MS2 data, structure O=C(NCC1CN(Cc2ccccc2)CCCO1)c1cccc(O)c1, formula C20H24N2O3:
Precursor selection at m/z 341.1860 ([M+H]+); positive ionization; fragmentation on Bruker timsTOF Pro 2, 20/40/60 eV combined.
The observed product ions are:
(341.187, 100)
(204.139, 15)
(194.082, 2)
(121.029, 14)
(112.076, 5)
(93.034, 5)
(91.055, 86)
